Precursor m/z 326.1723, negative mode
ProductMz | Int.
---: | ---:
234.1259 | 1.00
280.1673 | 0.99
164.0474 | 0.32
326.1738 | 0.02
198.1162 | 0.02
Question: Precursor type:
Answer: [M+HCOO]-
Question: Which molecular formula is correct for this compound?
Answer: C14H23N3O3
Question: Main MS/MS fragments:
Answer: 280.1673 C14H22N3O3-, 234.1259 C12H16N3O2-, 164.0474 C7H6N3O2-
Question: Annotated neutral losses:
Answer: CH2O2 (formic acid from the adduct) to 280.1673
Question: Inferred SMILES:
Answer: CCOC1CC(O)(CNC(=O)c2cnn(C)c2)C1(C)C
Question: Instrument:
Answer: Bruker timsTOF Pro 2
Question: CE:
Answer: 20 eV
Question: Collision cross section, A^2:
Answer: 180.6
